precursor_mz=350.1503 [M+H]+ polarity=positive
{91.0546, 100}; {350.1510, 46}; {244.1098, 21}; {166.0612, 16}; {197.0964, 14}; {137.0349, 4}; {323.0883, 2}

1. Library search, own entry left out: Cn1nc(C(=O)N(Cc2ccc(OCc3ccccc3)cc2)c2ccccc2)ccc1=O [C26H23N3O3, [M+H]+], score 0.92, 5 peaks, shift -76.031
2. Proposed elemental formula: C20H19N3O3
3. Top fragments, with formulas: 244.1098 C13H14N3O2+; 197.0964 C14H13O+; 166.0612 C7H8N3O2+; 137.0349 C6H5N2O2+; 91.0546 C7H7+
4. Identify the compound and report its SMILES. Cn1nc(C(=O)NCc2ccc(OCc3ccccc3)cc2)ccc1=O
5. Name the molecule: N-{[4-(benzyloxy)phenyl]methyl}-1-methyl-6-oxo-1,6-dihydropyridazine-3-carboxamide
6. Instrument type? Bruker timsTOF Pro 2
7. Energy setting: 20 eV
8. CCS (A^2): 280.6
